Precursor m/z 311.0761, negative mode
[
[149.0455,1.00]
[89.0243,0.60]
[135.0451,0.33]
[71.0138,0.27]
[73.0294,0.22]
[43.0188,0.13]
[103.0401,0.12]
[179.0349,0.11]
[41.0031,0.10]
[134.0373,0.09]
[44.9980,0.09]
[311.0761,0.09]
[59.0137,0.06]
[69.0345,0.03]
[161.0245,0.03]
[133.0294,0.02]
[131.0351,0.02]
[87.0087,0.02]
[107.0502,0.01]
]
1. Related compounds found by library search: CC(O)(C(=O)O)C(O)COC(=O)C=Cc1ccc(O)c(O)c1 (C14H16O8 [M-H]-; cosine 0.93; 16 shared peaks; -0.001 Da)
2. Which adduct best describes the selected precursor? [M-H]-
3. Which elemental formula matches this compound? C14H16O8
4. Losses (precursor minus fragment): C9H6O3 (a caffeoyl unit) to 149.0455
5. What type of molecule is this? Phenylpropanoids and polyketides > Cinnamic acids and derivatives > Hydroxycinnamic acids and derivatives
6. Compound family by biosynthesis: Shikimates and Phenylpropanoids / Phenylpropanoids (C6-C3)
7. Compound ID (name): (2S,3S)-2-[(E)-3-(3,4-dihydroxyphenyl)prop-2-enoyl]oxy-3,4-dihydroxy-2-methylbutanoic acid
8. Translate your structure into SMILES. C(O)C(O)C(C)(OC(=O)C=Cc1ccc(O)c(O)c1)C(=O)O
9. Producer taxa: Bidens pilosa
10. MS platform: Orbitrap ID-X, MSn scans merged into one pseudo-MS2
11. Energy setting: stepped or merged NCE 15/20/40/60
